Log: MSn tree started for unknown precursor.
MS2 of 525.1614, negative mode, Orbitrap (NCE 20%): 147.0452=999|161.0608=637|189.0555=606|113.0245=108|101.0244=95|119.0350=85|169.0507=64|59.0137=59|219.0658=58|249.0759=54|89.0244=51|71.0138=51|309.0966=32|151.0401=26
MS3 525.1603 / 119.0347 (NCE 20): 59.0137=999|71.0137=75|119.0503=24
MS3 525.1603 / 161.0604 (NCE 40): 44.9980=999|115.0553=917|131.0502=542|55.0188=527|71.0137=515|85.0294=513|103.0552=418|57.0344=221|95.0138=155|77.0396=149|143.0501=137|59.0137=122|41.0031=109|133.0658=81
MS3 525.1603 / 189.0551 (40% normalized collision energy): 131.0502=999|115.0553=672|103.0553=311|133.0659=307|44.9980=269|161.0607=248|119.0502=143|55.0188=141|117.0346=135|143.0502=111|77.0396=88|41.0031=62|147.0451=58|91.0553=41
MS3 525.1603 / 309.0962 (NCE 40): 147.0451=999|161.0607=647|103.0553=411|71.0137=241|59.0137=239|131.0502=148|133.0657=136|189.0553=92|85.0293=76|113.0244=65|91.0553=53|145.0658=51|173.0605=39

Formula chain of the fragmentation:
C24H29O13-, minus C20H22O9 gives C4H7O4-
C24H29O13-, minus C14H20O11 gives C10H9O2-
C24H29O13-, minus C13H20O10 gives C11H9O3-
C24H29O13-, minus C9H12O6 gives C15H17O7-
{"adduct": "[M+HCOO]-", "formula": "C23H28O11", "smiles": "COC(=O)C1=CC(O)C(O)C(OC2OC(COC(=O)C=Cc3ccccc3)C(O)C(O)C2O)C1"}
